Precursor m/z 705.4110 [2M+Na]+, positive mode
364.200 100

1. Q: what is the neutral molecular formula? C20H27N3O2
2. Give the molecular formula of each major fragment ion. 364.200 C20H27N3NaO2+
3. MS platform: Bruker timsTOF Pro 2
4. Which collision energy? 60 eV
5. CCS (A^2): 253.7
